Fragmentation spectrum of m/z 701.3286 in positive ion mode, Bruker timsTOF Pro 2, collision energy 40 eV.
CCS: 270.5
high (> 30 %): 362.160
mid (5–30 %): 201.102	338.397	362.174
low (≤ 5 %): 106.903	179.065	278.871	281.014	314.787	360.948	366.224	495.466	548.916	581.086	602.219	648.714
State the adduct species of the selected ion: [2M+Na]+. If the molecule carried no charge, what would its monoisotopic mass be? 339.1695. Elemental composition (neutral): C18H21N5O2. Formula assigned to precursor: C36H42N10NaO4+. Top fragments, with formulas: 362.160 C18H21N5NaO2+. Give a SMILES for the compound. O=C(Nc1cnc(C2CC2)nc1)N1CCN(c2ccc(O)cc2)CC1. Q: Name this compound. N-(2-cyclopropylpyrimidin-5-yl)-4-(4-hydroxyphenyl)piperazine-1-carboxamide.
